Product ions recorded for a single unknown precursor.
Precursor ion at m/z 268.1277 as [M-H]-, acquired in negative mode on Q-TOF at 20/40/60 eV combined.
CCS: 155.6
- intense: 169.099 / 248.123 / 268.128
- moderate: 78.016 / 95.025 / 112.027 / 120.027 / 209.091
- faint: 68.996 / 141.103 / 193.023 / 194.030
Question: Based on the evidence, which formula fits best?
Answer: C10H18F3N3O2
Question: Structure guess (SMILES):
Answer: CC(C)(C)N(CC(N)=O)CC(=O)NCC(F)(F)F
